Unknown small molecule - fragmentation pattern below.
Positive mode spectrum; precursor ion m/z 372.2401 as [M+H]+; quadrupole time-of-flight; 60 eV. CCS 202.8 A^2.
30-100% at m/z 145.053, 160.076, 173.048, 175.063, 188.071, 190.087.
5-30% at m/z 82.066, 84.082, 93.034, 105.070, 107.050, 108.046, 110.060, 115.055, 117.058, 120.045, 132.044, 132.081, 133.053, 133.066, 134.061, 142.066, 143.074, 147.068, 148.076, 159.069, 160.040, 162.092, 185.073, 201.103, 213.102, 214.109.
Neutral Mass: 371.2321
Precursor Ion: C20H30N5O2+
Fragments: 159.069 C8H7N4+; 145.053 C7H5N4+; 133.053 C6H5N4+; 115.055 C9H7+; 108.046 C6H6NO+; 93.034 C6H5O+; 84.082 C5H10N+; 82.066 C5H8N+
Formula: C20H29N5O2
Rdbe: 9
Groups: amide, secondary amine, benzene ring, pyrrolidine
Smiles: n1nc(C(=O)N2CCC(CNC)C2)c(CC)n1-c1ccc(OC(C)C)cc1
